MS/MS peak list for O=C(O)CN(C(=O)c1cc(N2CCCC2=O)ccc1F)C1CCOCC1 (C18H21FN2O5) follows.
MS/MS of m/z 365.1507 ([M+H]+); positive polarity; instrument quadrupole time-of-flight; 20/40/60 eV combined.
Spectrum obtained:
122.0410 [23] C7H5FN+, 150.0359 [95] C8H5FNO+, 178.0672 [179] C10H9FNO+, 206.0620 [1000] C11H9FNO2+, 281.0937 [159] C13H14FN2O4+, 365.1511 [22] C18H22FN2O5+
CCS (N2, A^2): 181.1
